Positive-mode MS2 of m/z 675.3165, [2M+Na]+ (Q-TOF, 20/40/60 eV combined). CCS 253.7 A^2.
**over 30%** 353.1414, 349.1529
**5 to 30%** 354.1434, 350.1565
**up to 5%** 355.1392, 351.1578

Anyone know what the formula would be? C19H22N2O3
